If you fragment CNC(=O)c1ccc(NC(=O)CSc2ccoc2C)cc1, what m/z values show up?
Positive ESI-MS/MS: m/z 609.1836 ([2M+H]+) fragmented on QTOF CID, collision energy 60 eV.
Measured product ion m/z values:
{"mz": [81.034,120.045,121.029,127.022,151.087,162.054,181.043,191.082,274.054], "intensity": [6,47,2,45,86,3,8,100,19], "annotation": ["C5H5O+","C7H6NO+","","C6H7OS+","C8H11N2O+","C9H8NO2+","C8H9N2OS+","C10H11N2O2+","C14H12NO3S+"]}
